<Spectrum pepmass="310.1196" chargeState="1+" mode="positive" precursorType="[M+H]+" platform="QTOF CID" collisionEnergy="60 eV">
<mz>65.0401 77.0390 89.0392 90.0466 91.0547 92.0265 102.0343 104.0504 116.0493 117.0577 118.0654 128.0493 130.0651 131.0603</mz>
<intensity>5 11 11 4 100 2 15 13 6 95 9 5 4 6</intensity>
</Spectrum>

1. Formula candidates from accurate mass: C8H17FN7O3P (+2.8 ppm), C17H15N3O3 (+3.2 ppm), C12H13F2N7O (-8.5 ppm), C17H18ClF2N (+8.9 ppm); 39 CHNOPSFCl formulas within 10 ppm
2. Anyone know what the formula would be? C17H15N3O3
3. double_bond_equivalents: 12
4. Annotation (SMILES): NC(=O)c1ccccc1OCc1nc(Cc2ccccc2)no1
